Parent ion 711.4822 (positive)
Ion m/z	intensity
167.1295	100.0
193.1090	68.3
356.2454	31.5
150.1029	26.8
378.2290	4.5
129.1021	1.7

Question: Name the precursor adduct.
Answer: [2M+H]+
Question: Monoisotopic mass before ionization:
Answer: 355.2372
Question: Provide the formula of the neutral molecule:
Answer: C20H29N5O
Question: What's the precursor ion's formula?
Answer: C40H59N10O2+
Question: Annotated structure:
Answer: CC(C)c1ccc(CCNC(=O)NCc2nnc3n2CCCCC3)cc1
Question: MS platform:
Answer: Bruker timsTOF Pro 2
Question: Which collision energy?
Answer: 60 eV
Question: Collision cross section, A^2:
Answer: 271.1
